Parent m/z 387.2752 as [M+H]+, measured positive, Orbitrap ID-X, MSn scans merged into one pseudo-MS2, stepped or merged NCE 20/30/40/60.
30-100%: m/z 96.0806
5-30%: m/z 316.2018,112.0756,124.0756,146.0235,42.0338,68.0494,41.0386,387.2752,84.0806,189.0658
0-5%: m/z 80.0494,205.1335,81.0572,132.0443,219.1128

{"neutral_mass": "386.2682", "formula": "C22H34N4O2", "smiles": "CCN(CC)C(=O)c1cccc(NC(=O)CN2CCCC(N3CCCC3)C2)c1"}
